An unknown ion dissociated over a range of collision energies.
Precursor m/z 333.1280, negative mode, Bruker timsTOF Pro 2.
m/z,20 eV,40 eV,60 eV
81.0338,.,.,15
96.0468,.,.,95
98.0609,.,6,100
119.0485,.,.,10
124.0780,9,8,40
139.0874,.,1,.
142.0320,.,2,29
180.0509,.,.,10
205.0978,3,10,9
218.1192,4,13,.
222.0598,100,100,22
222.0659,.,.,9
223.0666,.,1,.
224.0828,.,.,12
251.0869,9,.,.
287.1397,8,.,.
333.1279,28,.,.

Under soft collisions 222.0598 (C11H12NO2S-) leads; under hard collisions 98.0609 (C5H8NO-) leads.
Adduct: [M-H]-
Fragments: 222.0598 C11H12NO2S-; 218.1192 C13H16NO2-; 142.0320 C6H8NOS-; 124.0780 C7H10NO-; 119.0485 C8H7O-; 98.0609 C5H8NO-; 96.0468 C5H6NO-; 81.0338 C5H5O-
Formula: C17H22N2O3S
Smiles: O=C(NC1CCCc2occc21)C1CSCN1C(=O)C1CCC1
